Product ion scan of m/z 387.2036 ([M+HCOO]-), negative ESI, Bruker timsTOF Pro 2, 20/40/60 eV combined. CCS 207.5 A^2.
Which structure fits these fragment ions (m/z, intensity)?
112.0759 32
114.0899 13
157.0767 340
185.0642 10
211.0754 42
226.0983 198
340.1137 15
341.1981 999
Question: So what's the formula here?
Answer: C19H26N4O2
Question: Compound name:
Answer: 4-(hydroxymethyl)-N-{1-[4-(2-methyl-1H-imidazol-1-yl)phenyl]ethyl}piperidine-1-carboxamide
Question: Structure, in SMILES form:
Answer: Cc1nccn1-c1ccc(C(C)NC(=O)N2CCC(CO)CC2)cc1
